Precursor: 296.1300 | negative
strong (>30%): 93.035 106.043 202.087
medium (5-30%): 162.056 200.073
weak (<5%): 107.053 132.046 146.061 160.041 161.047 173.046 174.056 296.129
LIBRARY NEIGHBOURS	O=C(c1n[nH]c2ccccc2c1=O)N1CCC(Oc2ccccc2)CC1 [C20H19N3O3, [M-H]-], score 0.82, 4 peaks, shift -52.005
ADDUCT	[M-H]-
CANDIDATE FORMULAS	C18H19NO3 (+2.6 ppm), C16H21F2NS (+3.4 ppm), C10H24ClN5OS (-5.8 ppm), C12H20N5O2P (+6.1 ppm), C13H17F2N5O (-9.6 ppm); 25 CHNOPSFCl formulas within 10 ppm
FORMULA	C18H19NO3
SMILES	Cc1ccc(C(=O)N2CCC(Oc3ccccc3)C2)cc1O
NAME	2-methyl-5-[(3S)-3-phenoxypyrrolidine-1-carbonyl]phenol
INSTRUMENT	Bruker timsTOF Pro 2
COLLISION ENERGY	40 eV
CCS	179.6
